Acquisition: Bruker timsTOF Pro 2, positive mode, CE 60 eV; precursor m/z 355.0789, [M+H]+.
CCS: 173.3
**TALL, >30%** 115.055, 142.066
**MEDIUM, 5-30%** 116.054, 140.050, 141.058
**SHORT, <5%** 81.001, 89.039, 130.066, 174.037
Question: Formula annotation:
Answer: C15H18N2O4S2
Question: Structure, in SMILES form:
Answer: Cc1cnc2c(S(=O)(=O)NCC3(S(C)(=O)=O)CC3)cccc2c1
